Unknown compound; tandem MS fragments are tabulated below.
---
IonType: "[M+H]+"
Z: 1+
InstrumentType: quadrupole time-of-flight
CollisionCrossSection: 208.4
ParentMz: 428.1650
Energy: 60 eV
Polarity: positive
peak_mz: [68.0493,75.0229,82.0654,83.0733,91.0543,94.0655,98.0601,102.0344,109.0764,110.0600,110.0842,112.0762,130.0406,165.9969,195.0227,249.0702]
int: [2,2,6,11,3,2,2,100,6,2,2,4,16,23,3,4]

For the [M+H]+ case the neutral comes to 428.1650 - 1.0073 = 427.1577 Da.
Taking C22H25N3O4S from the 170 candidates at 10 ppm (+2.7 ppm error, RDBE 12).
MS2 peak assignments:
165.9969 C7H4NO2S+, loss of C15H22N2O2
112.0762 C6H10NO+, loss of C16H16N2O3S
109.0764 C6H9N2+, loss of C16H17NO4S
102.0344 C7H4N+, loss of C15H22N2O4S
83.0733 C5H9N+, loss of C17H17N2O4S
82.0654 C5H8N+, loss of C17H18N2O4S
Putative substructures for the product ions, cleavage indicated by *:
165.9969 *S(=O)(=O)c1ccc(C#N)cc1
112.0762 *C(=O)C1CCN(*)CC1
102.0344 *c1ccc(C#N)cc1
83.0733 *C1CCN(*)CC1
Match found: C22H25N3O4S / c1cc(C#N)ccc1S(=O)(=O)N1CCC(C(=O)NCCOc2ccc(C)cc2)CC1
